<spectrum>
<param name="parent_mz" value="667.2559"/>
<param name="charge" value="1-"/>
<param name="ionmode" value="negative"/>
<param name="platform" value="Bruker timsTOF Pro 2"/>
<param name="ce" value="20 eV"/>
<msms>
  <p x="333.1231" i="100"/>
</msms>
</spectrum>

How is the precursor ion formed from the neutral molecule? [2M-H]-. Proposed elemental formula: C20H18N2O3. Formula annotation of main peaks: 333.1231 C20H17N2O3-.
